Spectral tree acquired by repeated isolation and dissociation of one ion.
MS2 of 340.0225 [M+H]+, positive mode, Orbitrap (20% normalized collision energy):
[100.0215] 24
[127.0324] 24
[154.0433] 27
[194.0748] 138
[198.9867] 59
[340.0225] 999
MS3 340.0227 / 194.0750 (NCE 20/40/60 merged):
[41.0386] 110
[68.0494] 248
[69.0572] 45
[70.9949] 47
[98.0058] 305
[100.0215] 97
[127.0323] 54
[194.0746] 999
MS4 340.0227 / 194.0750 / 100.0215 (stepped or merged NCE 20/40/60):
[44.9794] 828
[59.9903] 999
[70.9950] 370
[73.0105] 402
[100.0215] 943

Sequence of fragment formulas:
C12H15BrN5S+, minus C3H3BrN2 gives C9H12N3S+
Molecular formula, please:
C12H14BrN5S
Suggested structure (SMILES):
Brc1cnn(CC2CN(c3nc(C4CC4)ns3)C2)c1
